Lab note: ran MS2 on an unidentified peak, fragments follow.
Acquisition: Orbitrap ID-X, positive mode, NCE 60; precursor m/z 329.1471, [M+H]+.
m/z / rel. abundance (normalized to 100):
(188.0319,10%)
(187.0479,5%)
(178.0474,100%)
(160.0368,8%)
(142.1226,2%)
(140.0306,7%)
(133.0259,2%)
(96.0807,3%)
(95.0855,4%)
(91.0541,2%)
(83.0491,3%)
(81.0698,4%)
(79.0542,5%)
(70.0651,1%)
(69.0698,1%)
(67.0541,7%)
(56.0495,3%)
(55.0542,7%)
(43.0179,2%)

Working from [M+H]+: M = 329.1471 - 1.0073 = 328.1398 Da.
Candidates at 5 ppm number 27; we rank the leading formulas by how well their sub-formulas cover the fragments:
C16H19F3N2O2 -0.1 ppm, 100%
C14H24N4OS2 +2.0 ppm, 99%
C13H20N4O6 +4.7 ppm, 99%
C14H16N8O2 +0.6 ppm, 96%
C10H21FN4O7 +1.2 ppm, 95%
Chosen: C16H19F3N2O2. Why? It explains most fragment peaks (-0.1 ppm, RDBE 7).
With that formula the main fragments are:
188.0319 C8H5F3NO+, loss of C8H15NO
187.0479 C8H6F3N2+, loss of C8H14O2
160.0368 C7H5F3N+, loss of C9H15NO2
140.0306 C7H4F2N+, loss of C9H16FNO2
95.0855 C7H11+, loss of C9H9F3N2O2
81.0698 C6H9+, loss of C10H11F3N2O2
79.0542 C6H7+, loss of C10H13F3N2O2
67.0541 C5H7+, loss of C11H13F3N2O2
55.0542 C4H7+, loss of C12H13F3N2O2
The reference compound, O=C(Cc1cc(C(F)(F)F)ccn1)N1CC(C2CCOCC2)C1, has the formula C16H19F3N2O2.
